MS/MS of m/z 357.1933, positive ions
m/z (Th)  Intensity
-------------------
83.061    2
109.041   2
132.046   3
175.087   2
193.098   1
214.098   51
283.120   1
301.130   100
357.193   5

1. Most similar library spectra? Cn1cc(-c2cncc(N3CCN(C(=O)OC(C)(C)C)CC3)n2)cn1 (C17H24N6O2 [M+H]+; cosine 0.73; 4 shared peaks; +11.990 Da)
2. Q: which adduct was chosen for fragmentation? [M+H]+
3. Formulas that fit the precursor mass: C16H33FO3S2 (+1.4 ppm), C19H24N4O3 (+3.3 ppm), C16H25F5N2O (-7.5 ppm), C18H29ClF4 (-9.5 ppm); 49 CHNOPSFCl formulas within 10 ppm
4. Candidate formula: C19H24N4O3
5. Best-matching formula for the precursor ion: C19H25N4O3+
6. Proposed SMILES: Cc1c(C(=O)Nc2cccc(CN3CCOC3=O)c2)cnn1C(C)(C)C
7. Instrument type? Bruker timsTOF Pro 2
8. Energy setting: 20 eV
9. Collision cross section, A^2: 179.0
